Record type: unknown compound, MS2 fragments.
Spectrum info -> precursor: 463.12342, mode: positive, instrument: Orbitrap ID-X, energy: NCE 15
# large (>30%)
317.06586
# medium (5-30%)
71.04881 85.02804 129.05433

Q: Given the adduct [M+H]+, what is the neutral mass? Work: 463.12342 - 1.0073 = 462.1161 Da.
Entry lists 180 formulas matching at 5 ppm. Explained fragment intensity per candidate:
C16H26ClF6O4P 0.0 ppm, 100%
C22H22O11 -0.1 ppm, 100%
C18H18F4N4O6 -0.2 ppm, 100%
C16H15FN10O6 +0.3 ppm, 100%
C17H19N8O6P -0.8 ppm, 100%
Tied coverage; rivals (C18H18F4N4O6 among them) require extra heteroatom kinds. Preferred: C22H22O11, -0.1 ppm, RDBE 12.
Observed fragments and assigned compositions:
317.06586 C16H13O7+, loss of an anhydro-deoxyhexose (C6H10O4)
129.05433 C6H9O3+, loss of C16H14O8
85.02804 C4H5O2+, loss of C18H18O9
71.04881 C4H7O+, loss of C18H16O10
The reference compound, COc1cc(O)c2c(=O)c(OC3OC(C)C(O)C(O)C3O)c(-c3ccc(O)cc3)oc2c1O, has the formula C22H22O11.
